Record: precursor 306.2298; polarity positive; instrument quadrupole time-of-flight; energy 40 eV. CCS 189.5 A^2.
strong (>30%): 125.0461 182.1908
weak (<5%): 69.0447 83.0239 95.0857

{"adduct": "[M+H]+", "formula": "C16H27N5O", "smiles": "Cn1nncc1NC(=O)N1CCC(CC2CCCCC2)CC1"}
